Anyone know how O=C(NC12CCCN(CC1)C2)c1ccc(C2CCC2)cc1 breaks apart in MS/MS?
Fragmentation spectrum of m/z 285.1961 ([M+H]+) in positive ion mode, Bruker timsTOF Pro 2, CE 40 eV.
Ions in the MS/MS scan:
77.039, 3 = C6H5+;
79.055, 5 = C6H7+;
81.071, 14 = C6H9+;
82.066, 5 = C5H8N+;
94.066, 2 = C6H8N+;
95.074, 4 = C6H9N+;
103.054, 2 = C8H7+;
108.081, 5 = C7H10N+;
110.097, 100 = C7H12N+;
131.050, 47 = C9H7O+;
159.081, 51 = C11H11O+;
229.134, 4 = C14H17N2O+;
257.165, 37 = C16H21N2O+;
285.196, 17 = C18H25N2O+
